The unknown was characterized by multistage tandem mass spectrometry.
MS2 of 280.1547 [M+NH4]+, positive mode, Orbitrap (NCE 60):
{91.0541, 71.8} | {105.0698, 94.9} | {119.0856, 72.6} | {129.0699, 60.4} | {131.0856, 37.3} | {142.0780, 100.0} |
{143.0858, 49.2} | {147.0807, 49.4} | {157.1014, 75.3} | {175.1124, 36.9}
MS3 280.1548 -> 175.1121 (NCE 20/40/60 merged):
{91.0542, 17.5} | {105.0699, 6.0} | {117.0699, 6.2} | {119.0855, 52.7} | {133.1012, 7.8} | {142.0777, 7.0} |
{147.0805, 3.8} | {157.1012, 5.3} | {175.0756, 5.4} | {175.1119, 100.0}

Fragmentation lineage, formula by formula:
C15H22NO4+ -(C3H7NO3)-> C12H15O+
FORMULA: C15H18O4
NP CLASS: Terpenoids; Sesquiterpenoids
SMILES: C=C1C(=O)OC2C1CCC(C)=C1CCC(=O)OC12C
NAME: Psilostachyin B
REPORTED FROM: Ambrosia tenuifolia, Ambrosia psilostachya, among others
